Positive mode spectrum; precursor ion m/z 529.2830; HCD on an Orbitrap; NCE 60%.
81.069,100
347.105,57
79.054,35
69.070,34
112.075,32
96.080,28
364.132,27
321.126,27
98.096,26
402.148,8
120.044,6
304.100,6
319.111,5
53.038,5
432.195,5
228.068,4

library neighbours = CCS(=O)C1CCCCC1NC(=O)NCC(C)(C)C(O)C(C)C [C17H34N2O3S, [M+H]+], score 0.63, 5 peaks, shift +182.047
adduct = [M+H]+
formula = C29H33FN8O
precursor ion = C29H34FN8O+
fragments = 347.105 C18H12FN6O+, 321.126 C17H14FN6+, 112.075 C6H10NO+, 98.096 C6H12N+, 96.080 C6H10N+, 81.069 C6H9+, 79.054 C6H7+, 69.070 C5H9+
name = Purfalcamine
smiles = C1(Nc2nc(Nc3ccc(C(=O)N4CCCCC4)cc3)c3ncn(-c4cccc(F)c4)c3n2)CCC(N)CC1
